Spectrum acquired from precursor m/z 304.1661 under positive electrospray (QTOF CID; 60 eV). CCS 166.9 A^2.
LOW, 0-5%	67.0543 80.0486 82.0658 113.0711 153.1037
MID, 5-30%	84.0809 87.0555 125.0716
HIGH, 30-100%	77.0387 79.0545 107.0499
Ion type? [M+H]+. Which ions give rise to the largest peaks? 107.0499 C7H7O+, 79.0545 C6H7+, 77.0387 C6H5+. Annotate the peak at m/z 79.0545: C6H7+. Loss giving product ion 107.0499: C9H15N3O2. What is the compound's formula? C16H21N3O3. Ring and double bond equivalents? 8. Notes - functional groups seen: amide, phenol, urea, benzene ring, piperidine. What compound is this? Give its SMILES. O=C(Cc1ccccc1O)N1CCC(N2CCNC2=O)CC1.
